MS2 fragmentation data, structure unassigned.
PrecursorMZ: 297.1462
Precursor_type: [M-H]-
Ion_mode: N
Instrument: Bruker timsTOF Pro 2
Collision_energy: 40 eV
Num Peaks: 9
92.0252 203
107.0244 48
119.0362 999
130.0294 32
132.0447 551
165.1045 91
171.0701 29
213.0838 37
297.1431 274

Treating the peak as [M-H]- leaves a neutral of 297.1462 + 1.0073 = 298.1535 Da.
Entry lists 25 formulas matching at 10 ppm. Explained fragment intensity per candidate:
C15H18N6O -2.5 ppm, 98%
C12H19FN6O2 -6.3 ppm, 98%
C15H23FN2OS +6.6 ppm, 98%
C13H23N4O2P -8.0 ppm, 98%
Fragment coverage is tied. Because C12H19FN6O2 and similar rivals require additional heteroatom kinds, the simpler C15H18N6O is chosen (-2.5 ppm; RDBE 10).
Identify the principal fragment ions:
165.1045 C9H13N2O-, loss of C6H4N4
132.0447 C8H6NO-, loss of C7H11N5
130.0294 C8H4NO-, loss of C7H13N5
119.0362 C5H3N4-, loss of C10H14N2O
107.0244 C5H3N2O-, loss of C10H14N4
92.0252 C4H2N3-, loss of C11H15N3O
Which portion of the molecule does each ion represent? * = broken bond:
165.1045 *C1CCCOC1c1cnn(C)c1
119.0362 *Nc1cnc(C#N)cn1
107.0244 *OC(*)c1cnn(C)c1
92.0252 *Nc1cnc(*)cn1
Confirmed: Cn1cc(C2OCCCC2CNc2cnc(C#N)cn2)cn1 (C15H18N6O).
Any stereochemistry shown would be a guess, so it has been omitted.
